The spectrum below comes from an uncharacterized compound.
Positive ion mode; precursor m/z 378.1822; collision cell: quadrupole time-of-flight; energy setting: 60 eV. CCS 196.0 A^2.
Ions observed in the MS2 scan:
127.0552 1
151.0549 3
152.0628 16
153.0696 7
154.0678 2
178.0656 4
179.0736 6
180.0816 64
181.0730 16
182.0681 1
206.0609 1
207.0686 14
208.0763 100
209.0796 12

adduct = [M+H]+
formula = C22H23N3O3
smiles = N(CCCC(=O)NC(c1cccnc1)c1cc2ccccc2o1)C(=O)C1CC1
